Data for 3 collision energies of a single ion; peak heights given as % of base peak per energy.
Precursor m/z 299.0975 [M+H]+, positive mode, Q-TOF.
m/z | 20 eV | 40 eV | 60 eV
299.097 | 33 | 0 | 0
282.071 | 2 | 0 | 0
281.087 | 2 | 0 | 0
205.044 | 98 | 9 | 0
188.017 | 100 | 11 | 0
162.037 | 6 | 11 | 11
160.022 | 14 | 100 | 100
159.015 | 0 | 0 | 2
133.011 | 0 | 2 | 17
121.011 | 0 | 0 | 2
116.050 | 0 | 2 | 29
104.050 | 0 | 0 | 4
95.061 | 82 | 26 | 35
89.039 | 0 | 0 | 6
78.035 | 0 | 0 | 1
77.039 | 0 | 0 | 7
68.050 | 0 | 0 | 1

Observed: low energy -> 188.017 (C10H6NOS+) base peak; high energy -> 160.022 (C9H6NS+) base peak.
For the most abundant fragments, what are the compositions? 205.044 C10H9N2OS+; 188.017 C10H6NOS+; 162.037 C9H8NS+; 160.022 C9H6NS+; 95.061 C5H7N2+
Anyone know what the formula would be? C15H14N4OS
Propose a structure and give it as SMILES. Cc1cc(CNC(=O)c2cnc(-c3ccccc3)s2)[nH]n1
